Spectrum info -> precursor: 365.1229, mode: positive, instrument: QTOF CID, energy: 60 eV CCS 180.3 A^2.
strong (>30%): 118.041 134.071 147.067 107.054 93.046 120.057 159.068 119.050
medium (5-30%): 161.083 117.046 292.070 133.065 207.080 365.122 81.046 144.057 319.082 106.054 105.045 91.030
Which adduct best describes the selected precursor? [M+H]+
Annotated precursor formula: C17H16F3N4O2+
Write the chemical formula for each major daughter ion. 319.082 C15H10F3N4O+; 133.065 C9H9O+; 119.050 C8H7O+
Interpret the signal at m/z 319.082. C15H10F3N4O+
Deduce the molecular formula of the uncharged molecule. C17H15F3N4O2
Unsaturation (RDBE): 11
Contained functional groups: benzene ring; morpholine; pyrimidine; trifluoromethyl
SMILES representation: FC(F)(F)Oc1cccc(C2CN(c3ncnc4[nH]ccc34)CCO2)c1
